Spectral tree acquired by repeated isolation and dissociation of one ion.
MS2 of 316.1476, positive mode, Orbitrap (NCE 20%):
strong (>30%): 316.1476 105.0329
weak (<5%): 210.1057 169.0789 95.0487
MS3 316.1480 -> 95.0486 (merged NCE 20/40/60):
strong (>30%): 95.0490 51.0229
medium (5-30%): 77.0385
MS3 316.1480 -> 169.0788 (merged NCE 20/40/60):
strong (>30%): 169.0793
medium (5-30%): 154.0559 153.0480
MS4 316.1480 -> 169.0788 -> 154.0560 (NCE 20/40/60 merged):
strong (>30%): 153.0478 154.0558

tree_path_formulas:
C17H22N3OS+ -(C9H9NO)-> C8H13N2S+ -(CH3)-> C7H10N2S+
Adduct	[M+H]+
Formula	C17H21N3OS
Smiles	CC(C)c1cnc(N2CCN(C(=O)c3ccccc3)CC2)s1
